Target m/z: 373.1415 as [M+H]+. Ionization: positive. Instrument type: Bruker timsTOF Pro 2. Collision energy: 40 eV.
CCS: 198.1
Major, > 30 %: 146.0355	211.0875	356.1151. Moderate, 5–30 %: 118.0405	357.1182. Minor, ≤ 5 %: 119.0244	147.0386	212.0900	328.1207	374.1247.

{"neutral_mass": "372.1335", "formula": "C20H16N6O2", "groups": "amide, benzene ring, pyridine, pyrazole, pyrimidine", "smiles": "Cc1ccc(-c2ccncc2)cc1NC(=O)c1ccnc2c(C(N)=O)cnn12"}
